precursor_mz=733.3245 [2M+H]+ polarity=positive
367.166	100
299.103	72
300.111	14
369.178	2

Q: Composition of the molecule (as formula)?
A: C21H22N2O4
Q: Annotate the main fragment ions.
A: 367.166 C21H23N2O4+, 299.103 C16H15N2O4+
Q: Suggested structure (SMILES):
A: c12ccc(NC(=O)c3ccc(OC4CCCC4)c(OC)c3)cc1C(=O)NC2
Q: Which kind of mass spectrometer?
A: Bruker timsTOF Pro 2
Q: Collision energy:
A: 40 eV
Q: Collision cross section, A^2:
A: 292.6
